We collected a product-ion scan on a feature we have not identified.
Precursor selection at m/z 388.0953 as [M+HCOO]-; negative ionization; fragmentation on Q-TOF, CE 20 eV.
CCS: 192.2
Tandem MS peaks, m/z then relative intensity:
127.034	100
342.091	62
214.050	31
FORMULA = C15H16F3N3OS
GROUPS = urea; benzene ring; thiazole; trifluoromethyl
SMILES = Cc1nc(CNC(=O)NC(C)c2ccccc2C(F)(F)F)cs1
